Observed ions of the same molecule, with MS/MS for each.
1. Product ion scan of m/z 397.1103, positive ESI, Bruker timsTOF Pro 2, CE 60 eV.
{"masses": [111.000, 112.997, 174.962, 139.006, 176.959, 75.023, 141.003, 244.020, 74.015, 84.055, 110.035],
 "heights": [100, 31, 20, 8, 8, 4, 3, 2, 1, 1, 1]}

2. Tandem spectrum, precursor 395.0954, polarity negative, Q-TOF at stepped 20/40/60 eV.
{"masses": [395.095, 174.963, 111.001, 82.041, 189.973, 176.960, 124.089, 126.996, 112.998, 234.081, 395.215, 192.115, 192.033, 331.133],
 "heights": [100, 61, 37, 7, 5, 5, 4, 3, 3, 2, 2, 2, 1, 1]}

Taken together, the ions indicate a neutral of 396.1030 from 397.1103 as [M+H]+, 396.1027 from 395.0954 as [M-H]-.
FORMULA: C17H21ClN4O3S
FRAGMENTS: from the [M-H]- precursor, 189.973 C6H5ClNO2S-, 174.963 C6H4ClO2S-, 124.089 C6H10N3-, 111.001 C6H4Cl-, 82.041 C3H4N3-
SMILES: CC(C)n1nccc1NC(=O)C1CCCN1S(=O)(=O)c1ccc(Cl)cc1
NAME: 1-(4-chlorobenzenesulfonyl)-N-[1-(propan-2-yl)-1H-pyrazol-5-yl]pyrrolidine-2-carboxamide
